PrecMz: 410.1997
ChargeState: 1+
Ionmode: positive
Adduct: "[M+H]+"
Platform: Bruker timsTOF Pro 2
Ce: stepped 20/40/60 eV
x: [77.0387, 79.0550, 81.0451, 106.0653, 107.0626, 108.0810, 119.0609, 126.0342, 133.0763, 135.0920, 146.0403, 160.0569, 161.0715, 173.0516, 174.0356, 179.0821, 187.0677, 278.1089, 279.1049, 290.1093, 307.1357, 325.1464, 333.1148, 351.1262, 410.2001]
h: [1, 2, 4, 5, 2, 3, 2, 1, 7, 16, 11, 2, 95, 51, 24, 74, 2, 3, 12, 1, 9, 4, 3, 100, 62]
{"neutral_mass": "409.1914", "formula": "C22H24FN5O2", "groups": "amide, benzene ring, pyridine, pyrazole, aryl fluoride", "smiles": "CC(C)NC(=O)c1cnn2c1CC(CNC(=O)c1cc(F)cc3cccnc13)CC2", "name": "6-fluoro-N-({3-[(propan-2-yl)carbamoyl]-4H,5H,6H,7H-pyrazolo[1,5-a]pyridin-5-yl}methyl)quinoline-8-carboxamide"}
